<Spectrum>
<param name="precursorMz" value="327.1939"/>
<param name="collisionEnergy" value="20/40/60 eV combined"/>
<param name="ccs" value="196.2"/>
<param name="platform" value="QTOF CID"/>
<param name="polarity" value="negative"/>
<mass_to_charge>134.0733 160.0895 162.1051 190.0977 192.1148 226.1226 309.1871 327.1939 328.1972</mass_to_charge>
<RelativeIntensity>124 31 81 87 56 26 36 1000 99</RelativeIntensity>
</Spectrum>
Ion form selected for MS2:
[M-H]-
Write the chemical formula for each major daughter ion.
192.1148 C10H14N3O-; 190.0977 C10H12N3O-; 162.1051 C9H12N3-; 160.0895 C9H10N3-; 134.0733 C7H8N3-
State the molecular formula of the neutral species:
C17H24N6O
Substructures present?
alcohol
Structure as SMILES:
c1(CC)nnc(C2CC(O)C(CNc3cc4c(nn3)CCC4)C2)[nH]1
